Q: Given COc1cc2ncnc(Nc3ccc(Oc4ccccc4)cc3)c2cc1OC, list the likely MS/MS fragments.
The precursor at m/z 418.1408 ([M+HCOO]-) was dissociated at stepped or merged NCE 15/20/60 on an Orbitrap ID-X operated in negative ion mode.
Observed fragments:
372.133|100
314.092|31 "C19H12N3O2-"
342.087|23 "C20H12N3O3-"
220.050|9
356.103|7 "C21H14N3O3-"
328.107|4
341.079|4
93.034|4 "C6H5O-"
